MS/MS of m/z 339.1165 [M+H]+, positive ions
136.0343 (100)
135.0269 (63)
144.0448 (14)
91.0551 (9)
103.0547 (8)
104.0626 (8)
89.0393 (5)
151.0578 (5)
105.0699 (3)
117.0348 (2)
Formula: C19H18N2O2S
Fragments: 151.0578 C9H11S+; 144.0448 C9H6NO+; 136.0343 C8H8S+; 135.0269 C8H7S+; 105.0699 C8H9+; 104.0626 C8H8+; 103.0547 C8H7+; 91.0551 C7H7+
Rdbe: 12
Groups: amide, thioether, benzene ring, pyridine
Smiles: C(C)(NC(=O)c1cc2ccccc2c(=O)[nH]1)c1ccccc1SC
Instrument: Bruker timsTOF Pro 2
Collision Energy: 60 eV
Ccs: 275.0
